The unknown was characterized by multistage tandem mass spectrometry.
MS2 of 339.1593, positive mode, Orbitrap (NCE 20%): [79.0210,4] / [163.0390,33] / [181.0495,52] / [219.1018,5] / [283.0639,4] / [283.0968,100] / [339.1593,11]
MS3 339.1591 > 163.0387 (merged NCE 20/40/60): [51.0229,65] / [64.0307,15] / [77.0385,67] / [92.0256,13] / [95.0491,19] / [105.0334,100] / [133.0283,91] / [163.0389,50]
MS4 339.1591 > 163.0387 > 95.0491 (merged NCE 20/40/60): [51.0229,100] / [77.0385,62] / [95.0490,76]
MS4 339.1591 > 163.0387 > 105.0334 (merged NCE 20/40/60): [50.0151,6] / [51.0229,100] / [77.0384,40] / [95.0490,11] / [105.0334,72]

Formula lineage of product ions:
C21H23O4+ -(C12H16O)-> C9H7O3+ -(C3O2)-> C6H7O+
C21H23O4+ -(C12H16O)-> C9H7O3+ -(C2H2O2)-> C7H5O+
Which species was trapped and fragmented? [M+H]+. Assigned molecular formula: C21H22O4. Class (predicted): Phenylpropanoids and polyketides > Linear 1,3-diarylpropanoids. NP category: Shikimates and Phenylpropanoids; Flavonoids; Chalcones. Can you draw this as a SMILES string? COc1ccc(C(=O)C=Cc2ccc(O)cc2)c(O)c1CC=C(C)C. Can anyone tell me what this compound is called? 4-Hydroxyderricin. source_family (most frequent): Apiaceae.
